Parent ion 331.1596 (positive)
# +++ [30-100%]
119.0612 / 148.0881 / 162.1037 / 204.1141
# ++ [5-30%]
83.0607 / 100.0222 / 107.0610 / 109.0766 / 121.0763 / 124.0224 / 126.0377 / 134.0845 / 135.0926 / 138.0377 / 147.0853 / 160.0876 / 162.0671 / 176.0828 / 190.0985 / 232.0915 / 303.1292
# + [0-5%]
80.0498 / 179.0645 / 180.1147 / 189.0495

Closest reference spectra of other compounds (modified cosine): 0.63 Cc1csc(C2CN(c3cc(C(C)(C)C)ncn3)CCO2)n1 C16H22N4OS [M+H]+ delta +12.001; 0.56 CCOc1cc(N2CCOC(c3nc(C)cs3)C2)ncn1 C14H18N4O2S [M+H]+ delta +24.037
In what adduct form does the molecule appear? [M+H]+
Monoisotopic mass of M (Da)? 330.1514
Neutral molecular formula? C17H22N4OS
Elemental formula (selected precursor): C17H23N4OS+
Annotated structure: Cc1cc(N2CCOC(c3nc(C)cs3)C2)nc(C2CCC2)n1
Which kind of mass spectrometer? Bruker timsTOF Pro 2
Which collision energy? 60 eV
CCS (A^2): 179.0
